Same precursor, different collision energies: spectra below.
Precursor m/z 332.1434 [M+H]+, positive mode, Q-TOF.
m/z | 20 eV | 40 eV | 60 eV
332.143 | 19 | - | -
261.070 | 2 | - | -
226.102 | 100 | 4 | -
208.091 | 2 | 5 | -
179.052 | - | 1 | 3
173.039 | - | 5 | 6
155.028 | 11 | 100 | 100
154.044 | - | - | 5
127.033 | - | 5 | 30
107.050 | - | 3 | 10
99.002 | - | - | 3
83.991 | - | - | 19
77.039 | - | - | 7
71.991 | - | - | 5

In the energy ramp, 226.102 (C10H16N3OS+) starts as the base peak and 155.028 (C6H7N2OS+) ends as it.
Neutral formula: C17H21N3O2S
Which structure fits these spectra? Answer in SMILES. CCNc1nc(C(=O)N2Cc3ccccc3OC(C)(C)C2)cs1
